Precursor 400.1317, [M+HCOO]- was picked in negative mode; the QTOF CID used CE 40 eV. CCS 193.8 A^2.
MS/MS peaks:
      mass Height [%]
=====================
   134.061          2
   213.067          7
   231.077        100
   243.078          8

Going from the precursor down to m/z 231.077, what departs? C8H8FNO2
Determine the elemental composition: C19H18FN3O3
Structure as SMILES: C1(=O)CC(C(=O)NCc2cccc(C(N)=O)c2)CN1c1ccccc1F
